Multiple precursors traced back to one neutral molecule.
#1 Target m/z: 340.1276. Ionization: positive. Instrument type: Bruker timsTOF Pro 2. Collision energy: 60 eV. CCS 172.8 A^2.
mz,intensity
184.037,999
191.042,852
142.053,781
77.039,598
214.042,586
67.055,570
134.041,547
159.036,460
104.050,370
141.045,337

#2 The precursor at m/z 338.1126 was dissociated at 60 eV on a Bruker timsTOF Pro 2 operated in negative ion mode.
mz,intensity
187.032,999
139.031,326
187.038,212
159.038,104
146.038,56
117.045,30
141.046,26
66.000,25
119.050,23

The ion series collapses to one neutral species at 339.1203 from 340.1276 as [M+H]+, 339.1199 from 338.1126 as [M-H]-.
{"formula": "C16H16F3N3O2", "fragments": "from the [M+H]+ precursor, 214.042 C8H6F2N3O2+; 77.039 C6H5+; 67.055 C5H7+", "smiles": "c1ccccc1-n1ncc(NC(=O)C2CCCOC2)c1C(F)(F)F"}
